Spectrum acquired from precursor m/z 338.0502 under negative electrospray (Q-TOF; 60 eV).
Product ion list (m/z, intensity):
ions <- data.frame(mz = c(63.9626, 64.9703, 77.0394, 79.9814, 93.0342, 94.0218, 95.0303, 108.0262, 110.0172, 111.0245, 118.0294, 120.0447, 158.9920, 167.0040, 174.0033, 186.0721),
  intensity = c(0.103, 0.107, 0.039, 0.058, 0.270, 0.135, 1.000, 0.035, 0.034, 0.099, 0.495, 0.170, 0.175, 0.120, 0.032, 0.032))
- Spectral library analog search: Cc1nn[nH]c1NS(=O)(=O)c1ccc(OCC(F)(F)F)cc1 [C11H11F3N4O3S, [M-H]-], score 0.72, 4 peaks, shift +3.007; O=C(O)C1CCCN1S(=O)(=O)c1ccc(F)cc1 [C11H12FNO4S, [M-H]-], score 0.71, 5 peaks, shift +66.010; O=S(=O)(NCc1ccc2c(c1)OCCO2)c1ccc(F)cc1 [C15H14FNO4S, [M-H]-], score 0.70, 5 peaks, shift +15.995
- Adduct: [M-H]-
- Computed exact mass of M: 339.0577
- Which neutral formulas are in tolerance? C13H16F3NO2S2 (+0.1 ppm), C15H14FNO5S (-0.6 ppm), C10H13Cl2F2N7 (-0.8 ppm), C12H15F2NO6S (-3.9 ppm), C14H15FN3O2PS (-9.4 ppm); 99 CHNOPSFCl formulas within 10 ppm
- Based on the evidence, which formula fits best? C15H14FNO5S
- What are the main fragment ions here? 158.9920 C6H4FO2S-, 120.0447 C7H6NO-, 118.0294 C7H4NO-, 95.0303 C6H4F-, 94.0218 C6H3F-, 93.0342 C6H5O-, 64.9703 HO2S-, 63.9626 O2S-
- What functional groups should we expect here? carboxylic acid; methoxy; sulfonamide; benzene ring; aryl fluoride
- Inferred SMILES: COc1ccccc1CNS(=O)(=O)c1ccc(F)c(C(=O)O)c1
